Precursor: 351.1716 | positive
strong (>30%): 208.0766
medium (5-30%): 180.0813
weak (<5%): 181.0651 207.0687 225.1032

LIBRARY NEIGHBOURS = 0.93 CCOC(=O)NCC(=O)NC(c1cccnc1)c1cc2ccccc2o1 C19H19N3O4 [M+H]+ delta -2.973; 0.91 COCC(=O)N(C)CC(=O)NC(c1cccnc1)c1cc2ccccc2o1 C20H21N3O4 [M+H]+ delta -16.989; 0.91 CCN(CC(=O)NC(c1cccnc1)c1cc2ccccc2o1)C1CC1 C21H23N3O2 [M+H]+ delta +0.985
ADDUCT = [M+H]+
NEUTRAL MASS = 350.1630
FORMULA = C21H22N2O3
GROUPS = amide, benzene ring, pyridine, furan
SMILES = CCOC1CC(C(=O)NC(c2cccnc2)c2cc3ccccc3o2)C1
INSTRUMENT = Bruker timsTOF Pro 2
COLLISION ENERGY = 40 eV
CCS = 190.3
